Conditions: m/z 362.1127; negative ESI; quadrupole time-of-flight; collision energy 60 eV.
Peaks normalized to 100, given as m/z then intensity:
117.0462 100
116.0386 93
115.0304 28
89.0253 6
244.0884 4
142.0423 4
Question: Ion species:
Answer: [M-H]-
Question: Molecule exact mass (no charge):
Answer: 363.1195
Question: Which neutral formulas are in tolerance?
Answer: C18H16F3N3O2 (+1.4 ppm), C16H27ClNO2PS (+3.1 ppm), C12H21N5O6S (-3.5 ppm); 100 CHNOPSFCl formulas within 10 ppm
Question: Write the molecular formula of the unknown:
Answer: C18H16F3N3O2
Question: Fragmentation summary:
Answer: 244.0884 C16H10N3-; 117.0462 C7H5N2-; 116.0386 C7H4N2-; 115.0304 C7H3N2-
Question: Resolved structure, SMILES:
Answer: C(=O)(NCc1ccc(COCC(F)(F)F)cc1)c1ccc2[nH]cnc2c1
